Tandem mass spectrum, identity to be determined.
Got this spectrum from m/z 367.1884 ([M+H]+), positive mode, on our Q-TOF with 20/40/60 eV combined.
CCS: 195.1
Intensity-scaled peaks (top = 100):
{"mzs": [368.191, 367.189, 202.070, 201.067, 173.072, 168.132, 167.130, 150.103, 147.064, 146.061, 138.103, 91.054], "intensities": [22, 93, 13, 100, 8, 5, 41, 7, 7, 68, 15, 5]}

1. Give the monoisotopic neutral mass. 366.1804
2. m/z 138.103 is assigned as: C7H12N3+
3. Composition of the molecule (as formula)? C19H22N6O2
4. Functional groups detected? amide; methoxy; benzene ring; piperidine; pyrazole
5. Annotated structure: COc1ccc(-c2cc(C(=O)N3CCCC(c4n[nH]c(C)n4)C3)[nH]n2)cc1
